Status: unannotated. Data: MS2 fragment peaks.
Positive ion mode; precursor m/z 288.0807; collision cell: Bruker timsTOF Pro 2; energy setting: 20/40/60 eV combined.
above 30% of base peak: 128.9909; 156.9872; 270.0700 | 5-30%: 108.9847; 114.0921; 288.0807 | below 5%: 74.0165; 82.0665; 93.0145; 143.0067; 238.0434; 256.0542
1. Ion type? [M+H]+
2. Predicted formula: C13H15ClFNO3
3. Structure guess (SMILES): COC1CC(CO)N(C(=O)c2ccc(Cl)c(F)c2)C1
4. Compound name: [(2S,4S)-1-(4-chloro-3-fluorobenzoyl)-4-methoxypyrrolidin-2-yl]methanol
